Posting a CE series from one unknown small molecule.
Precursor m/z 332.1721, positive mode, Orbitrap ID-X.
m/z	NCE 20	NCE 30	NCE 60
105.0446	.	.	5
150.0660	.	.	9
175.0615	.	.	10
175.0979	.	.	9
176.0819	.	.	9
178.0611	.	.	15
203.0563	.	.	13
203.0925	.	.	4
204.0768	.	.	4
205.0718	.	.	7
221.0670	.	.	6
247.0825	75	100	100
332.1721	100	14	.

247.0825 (C11H11N4O3+) becomes the base peak at high energy, while 332.1721 (C16H22N5O3+) holds that role at low energy.
Adduct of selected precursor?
[M+H]+
Formula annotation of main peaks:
247.0825 C11H11N4O3+, 203.0563 C9H7N4O2+
So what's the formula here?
C16H21N5O3
Predicted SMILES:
Cc1cn2c(nc3c2c(=O)n(CCN2CCCCC2)c(=O)n3C)o1
